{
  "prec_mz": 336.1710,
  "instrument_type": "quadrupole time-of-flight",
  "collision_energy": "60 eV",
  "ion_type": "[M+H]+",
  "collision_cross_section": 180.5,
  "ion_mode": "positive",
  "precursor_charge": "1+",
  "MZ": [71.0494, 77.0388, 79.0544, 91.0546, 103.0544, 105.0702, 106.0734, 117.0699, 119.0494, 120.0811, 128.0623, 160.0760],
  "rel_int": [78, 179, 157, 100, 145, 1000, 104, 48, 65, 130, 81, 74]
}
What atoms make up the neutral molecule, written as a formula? C20H21N3O2. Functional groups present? amide; benzene ring; imidazole. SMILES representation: O=C(NCc1cccc(Cn2cnc3ccccc32)c1)C1CCCO1. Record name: N-({3-[(1H-1,3-benzodiazol-1-yl)methyl]phenyl}methyl)oxolane-2-carboxamide.
